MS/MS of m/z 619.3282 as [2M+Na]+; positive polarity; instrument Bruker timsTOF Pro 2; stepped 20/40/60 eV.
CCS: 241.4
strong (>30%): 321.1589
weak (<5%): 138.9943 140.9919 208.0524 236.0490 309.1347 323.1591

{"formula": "C15H23FN2O3", "fragments": "321.1589 C15H23FN2NaO3+", "groups": "amide, methoxy, pyrrolidine", "smiles": "CNC(=O)C1(COC)CCCN1C(=O)C(F)=C1CCCC1", "name": "1-(2-cyclopentylidene-2-fluoroacetyl)-2-(methoxymethyl)-N-methylpyrrolidine-2-carboxamide"}
